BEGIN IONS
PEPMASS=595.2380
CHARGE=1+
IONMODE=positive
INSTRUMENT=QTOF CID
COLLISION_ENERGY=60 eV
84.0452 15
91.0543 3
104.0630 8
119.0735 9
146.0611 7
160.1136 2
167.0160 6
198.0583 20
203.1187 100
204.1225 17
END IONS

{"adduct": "[2M+H]+", "formula": "C13H19N3O3S", "fragments": "203.1187 C12H15N2O+, 198.0583 C9H12NO2S+, 119.0735 C8H9N+, 104.0630 C8H8+, 84.0452 C4H6NO+", "name": "N-({4-[(methylsulfamoyl)methyl]phenyl}methyl)azetidine-1-carboxamide", "smiles": "CNS(=O)(=O)Cc1ccc(CNC(=O)N2CCC2)cc1"}
